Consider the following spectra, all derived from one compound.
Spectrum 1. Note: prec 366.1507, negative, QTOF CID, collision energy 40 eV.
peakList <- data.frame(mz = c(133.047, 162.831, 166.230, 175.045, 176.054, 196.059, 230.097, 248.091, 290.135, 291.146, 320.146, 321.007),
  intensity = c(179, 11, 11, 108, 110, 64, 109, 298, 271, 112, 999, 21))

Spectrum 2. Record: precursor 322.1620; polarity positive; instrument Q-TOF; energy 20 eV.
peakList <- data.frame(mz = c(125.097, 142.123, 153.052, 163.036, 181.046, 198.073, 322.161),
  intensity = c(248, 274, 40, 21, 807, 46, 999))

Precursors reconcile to 321.1525 from 366.1507 as [M+HCOO]-; 321.1547 from 322.1620 as [M+H]+.
{"formula": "C18H21F2NO2", "fragments": "from the [M+HCOO]- precursor, 320.146 C18H20F2NO2-; 290.135 C17H18F2NO-; 248.091 C14H12F2NO-; 196.059 C10H8F2NO-", "smiles": "c1cc(C2CC2C(=O)NC2C3CCOC3C2(C)C)c(F)cc1F"}
